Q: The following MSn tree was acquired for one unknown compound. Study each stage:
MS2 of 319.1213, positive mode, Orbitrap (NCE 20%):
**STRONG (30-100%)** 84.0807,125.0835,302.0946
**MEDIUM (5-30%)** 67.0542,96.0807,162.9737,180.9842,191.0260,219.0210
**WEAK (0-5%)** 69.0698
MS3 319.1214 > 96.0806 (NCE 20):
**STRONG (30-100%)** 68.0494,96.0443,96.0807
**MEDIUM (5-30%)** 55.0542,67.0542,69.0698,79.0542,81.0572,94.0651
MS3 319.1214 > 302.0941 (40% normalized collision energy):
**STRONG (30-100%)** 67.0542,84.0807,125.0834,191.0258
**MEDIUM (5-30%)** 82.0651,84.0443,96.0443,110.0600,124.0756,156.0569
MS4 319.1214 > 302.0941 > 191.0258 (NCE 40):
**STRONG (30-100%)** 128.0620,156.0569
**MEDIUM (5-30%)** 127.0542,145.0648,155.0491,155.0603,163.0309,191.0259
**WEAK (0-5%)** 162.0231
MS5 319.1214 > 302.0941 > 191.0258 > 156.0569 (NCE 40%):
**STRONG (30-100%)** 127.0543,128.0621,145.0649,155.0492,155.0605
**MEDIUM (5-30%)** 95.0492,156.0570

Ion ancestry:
C17H20ClN2O2+ -(C11H10ClNO2)-> C6H10N+
C17H20ClN2O2+ -(H3N)-> C17H17ClNO2+ -(C6H9NO)-> C11H8ClO+ -(Cl)-> C11H8O+
1. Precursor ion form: [M+H]+
2. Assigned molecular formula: C17H19ClN2O2
3. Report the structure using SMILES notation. NC(CNC(=O)COc1ccc(Cl)c2ccccc12)C1CC1
